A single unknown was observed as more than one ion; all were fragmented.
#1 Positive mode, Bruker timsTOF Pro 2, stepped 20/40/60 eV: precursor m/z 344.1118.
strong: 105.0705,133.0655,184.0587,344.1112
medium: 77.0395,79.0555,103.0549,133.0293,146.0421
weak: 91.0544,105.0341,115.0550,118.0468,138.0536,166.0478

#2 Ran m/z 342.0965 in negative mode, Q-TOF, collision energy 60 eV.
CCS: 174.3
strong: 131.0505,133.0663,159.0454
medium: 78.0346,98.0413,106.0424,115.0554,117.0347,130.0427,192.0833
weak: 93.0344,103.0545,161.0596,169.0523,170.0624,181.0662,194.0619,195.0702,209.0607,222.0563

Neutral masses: 343.1045 from 344.1118 as [M+H]+, 343.1038 from 342.0965 as [M-H]-.
{"formula": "C16H16F3NO4", "fragments": "from the [M-H]- precursor, 159.0454 C10H7O2-, 133.0663 C9H9O-, 131.0505 C9H7O-, 130.0427 C9H6O-, 78.0346 C5H4N-", "name": "1-(3,4-dihydro-2H-1-benzopyran-4-carbonyl)-3-(trifluoromethyl)pyrrolidine-3-carboxylic acid", "smiles": "O=C(C1CCOc2ccccc21)N1CCC(C(=O)O)(C(F)(F)F)C1"}
